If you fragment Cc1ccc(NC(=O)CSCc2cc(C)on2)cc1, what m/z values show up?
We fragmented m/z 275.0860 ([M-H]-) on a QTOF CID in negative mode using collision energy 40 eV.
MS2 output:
MZ | int %
----- | -----
106.066 | 100
146.060 | 7
148.077 | 6
180.049 | 10
Collision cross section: 165.5
